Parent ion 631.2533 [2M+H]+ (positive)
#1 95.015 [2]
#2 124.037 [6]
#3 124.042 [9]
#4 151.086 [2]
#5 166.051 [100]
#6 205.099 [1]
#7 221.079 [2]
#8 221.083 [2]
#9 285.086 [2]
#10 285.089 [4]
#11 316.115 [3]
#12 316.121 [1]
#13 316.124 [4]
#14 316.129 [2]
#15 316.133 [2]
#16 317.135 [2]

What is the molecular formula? C16H17N3O4. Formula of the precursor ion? C32H35N6O8+. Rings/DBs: 10. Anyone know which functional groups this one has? amide, benzene ring, furan. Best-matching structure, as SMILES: C(=O)(CCNC(=O)c1ccco1)Nc1cccc(C(=O)NC)c1. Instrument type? Bruker timsTOF Pro 2. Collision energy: 40 eV. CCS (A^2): 231.6.
